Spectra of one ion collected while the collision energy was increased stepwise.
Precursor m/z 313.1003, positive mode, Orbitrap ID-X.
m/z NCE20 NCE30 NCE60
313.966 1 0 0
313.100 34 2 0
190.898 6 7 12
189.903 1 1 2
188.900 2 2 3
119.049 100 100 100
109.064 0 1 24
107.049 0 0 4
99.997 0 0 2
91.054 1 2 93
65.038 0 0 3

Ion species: [M+H]+. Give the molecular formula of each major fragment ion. 119.049 C8H7O+; 91.054 C7H7+. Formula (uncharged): C17H16N2O2S. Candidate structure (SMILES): O(CC)c1ccc2nc(NC(=O)c3ccccc3C)sc2c1.
